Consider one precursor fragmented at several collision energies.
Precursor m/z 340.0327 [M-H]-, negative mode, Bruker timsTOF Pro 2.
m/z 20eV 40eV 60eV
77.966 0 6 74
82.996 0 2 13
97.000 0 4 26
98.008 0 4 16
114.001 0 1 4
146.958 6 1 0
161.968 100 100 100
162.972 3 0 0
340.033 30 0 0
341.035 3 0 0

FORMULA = C14H15NO5S2
SMILES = COc1ccc(C(CC(=O)O)NS(=O)(=O)c2ccsc2)cc1
